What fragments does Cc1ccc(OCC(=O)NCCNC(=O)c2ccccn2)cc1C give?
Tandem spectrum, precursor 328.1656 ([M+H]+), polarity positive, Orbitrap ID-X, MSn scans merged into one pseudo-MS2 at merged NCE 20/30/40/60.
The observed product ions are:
"peak_mz","rel_int","Ion"
"85.0520","370","C4H7NO+"
"96.0442","355",""
"105.0445","409","C6H5N2+"
"135.0803","287","C9H11O+"
"149.0708","1000","C8H9N2O+"
"206.1176","549","C12H16NO2+"
"310.1551","446","C18H20N3O2+"
"328.1654","648","C18H22N3O3+"
